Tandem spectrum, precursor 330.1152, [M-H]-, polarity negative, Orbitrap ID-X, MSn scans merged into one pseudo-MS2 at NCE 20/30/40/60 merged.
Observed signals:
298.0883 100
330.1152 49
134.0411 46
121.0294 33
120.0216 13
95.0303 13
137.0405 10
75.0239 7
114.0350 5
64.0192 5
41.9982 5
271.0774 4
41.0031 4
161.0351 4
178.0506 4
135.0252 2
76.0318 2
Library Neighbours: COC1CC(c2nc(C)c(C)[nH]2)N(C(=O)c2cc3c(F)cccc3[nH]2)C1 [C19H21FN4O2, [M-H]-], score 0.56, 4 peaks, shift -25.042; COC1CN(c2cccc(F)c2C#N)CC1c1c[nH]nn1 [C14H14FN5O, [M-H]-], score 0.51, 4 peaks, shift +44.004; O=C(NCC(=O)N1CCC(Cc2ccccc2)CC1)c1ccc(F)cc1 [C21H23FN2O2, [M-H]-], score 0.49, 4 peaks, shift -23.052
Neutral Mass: 331.1220
Formula: C18H18FNO4
Precursor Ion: C18H17FNO4-
Neutral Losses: CH4O (methanol) to 298.0883
Diagnostic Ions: 41.9982 = cyanate
Smiles: c1ccc(C(CNC(=O)c2ccc(C(=O)OC)cc2)OC)cc1F
